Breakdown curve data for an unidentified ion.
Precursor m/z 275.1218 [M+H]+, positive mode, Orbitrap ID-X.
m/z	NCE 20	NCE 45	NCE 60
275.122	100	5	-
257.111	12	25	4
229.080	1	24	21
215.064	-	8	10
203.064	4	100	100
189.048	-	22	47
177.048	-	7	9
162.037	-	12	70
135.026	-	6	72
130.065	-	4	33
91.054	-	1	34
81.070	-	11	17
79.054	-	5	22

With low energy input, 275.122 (C15H19N2OS+) is the prominent product ion; with high energy input, 203.064 (C11H11N2S+) is.
FRAGMENTS: 257.111 C15H17N2S+, 229.080 C13H13N2S+, 203.064 C11H11N2S+, 189.048 C10H9N2S+, 162.037 C9H8NS+, 81.070 C6H9+, 79.054 C6H7+
FORMULA: C15H18N2OS
SMILES: OC1CCCN(c2ncc(-c3ccccc3)s2)CC1
